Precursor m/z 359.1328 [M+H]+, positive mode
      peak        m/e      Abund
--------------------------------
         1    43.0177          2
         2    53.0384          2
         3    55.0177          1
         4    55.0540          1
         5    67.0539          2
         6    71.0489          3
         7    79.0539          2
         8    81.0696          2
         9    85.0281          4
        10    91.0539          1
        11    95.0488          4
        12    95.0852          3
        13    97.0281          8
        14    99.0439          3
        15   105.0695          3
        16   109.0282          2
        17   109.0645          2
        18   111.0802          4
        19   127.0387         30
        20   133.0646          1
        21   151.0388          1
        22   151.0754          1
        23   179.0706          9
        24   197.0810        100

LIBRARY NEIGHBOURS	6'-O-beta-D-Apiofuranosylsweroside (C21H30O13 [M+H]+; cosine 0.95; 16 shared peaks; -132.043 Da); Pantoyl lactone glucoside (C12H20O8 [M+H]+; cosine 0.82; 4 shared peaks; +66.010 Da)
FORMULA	C16H22O9
FRAGMENTS	197.0810 C10H13O4+; 179.0706 C10H11O3+; 127.0387 C6H7O3+
NEUTRAL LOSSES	C6H10O5 (an anhydrohexose) to 197.0810, C6H12O6 (a hexose) to 179.0706
NAME	Sweroside
SMILES	C=CC1C(OC2OC(CO)C(O)C(O)C2O)OC=C2C(=O)OCCC21
INSTRUMENT	Orbitrap ID-X
COLLISION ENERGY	merged NCE 15/20/60
